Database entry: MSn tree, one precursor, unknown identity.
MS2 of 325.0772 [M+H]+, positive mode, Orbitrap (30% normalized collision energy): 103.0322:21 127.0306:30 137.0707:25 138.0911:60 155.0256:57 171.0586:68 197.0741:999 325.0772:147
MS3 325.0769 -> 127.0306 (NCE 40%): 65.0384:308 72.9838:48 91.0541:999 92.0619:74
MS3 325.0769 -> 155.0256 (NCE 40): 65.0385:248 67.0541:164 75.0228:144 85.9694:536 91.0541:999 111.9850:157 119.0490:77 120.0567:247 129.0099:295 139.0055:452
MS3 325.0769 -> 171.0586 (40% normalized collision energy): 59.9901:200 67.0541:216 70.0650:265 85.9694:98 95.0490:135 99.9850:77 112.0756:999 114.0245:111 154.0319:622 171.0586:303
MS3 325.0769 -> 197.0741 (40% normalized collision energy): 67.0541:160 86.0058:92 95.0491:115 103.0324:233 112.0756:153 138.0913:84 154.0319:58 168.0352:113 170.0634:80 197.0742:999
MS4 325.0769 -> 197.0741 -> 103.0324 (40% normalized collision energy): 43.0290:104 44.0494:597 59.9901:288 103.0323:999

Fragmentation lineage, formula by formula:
C15H18ClN2O2S+ -(C8H10N2O2S)-> C7H8Cl+
C15H18ClN2O2S+ -(C7H10N2OS)-> C8H8ClO+
C15H18ClN2O2S+ -(C8H7ClO)-> C7H11N2OS+
C15H18ClN2O2S+ -(C6H5ClO)-> C9H13N2OS+
{"formula": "C15H17ClN2O2S", "smiles": "CCCc1cc(=O)nc(SCCOc2ccc(Cl)cc2)[nH]1"}
